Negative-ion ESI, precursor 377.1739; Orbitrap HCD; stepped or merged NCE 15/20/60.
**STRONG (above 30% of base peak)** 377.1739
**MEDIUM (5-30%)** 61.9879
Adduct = [M+Cl]-
Neutral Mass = 342.2056
Formula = C19H26N4O2
